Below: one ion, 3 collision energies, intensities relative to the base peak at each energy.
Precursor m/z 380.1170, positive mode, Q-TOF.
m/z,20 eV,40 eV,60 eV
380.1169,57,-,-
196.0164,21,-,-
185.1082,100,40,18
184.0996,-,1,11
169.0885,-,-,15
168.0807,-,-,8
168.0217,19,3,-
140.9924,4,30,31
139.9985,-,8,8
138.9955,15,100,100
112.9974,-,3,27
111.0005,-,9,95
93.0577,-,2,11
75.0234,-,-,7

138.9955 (C7H4ClO+) becomes the base peak at high energy, while 185.1082 (C12H13N2+) holds that role at low energy.
Adduct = [M+H]+
Fragments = 196.0164 C9H7ClNO2+; 185.1082 C12H13N2+; 184.0996 C12H12N2+; 169.0885 C12H11N+; 168.0217 C8H7ClNO+; 138.9955 C7H4ClO+; 111.0005 C6H4Cl+; 93.0577 C6H7N+
Formula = C21H18ClN3O2
Name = 2-[(3-chlorophenyl)formamido]-N-{4-[(pyridin-4-yl)methyl]phenyl}acetamide
Smiles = O=C(CNC(=O)c1cccc(Cl)c1)Nc1ccc(Cc2ccncc2)cc1
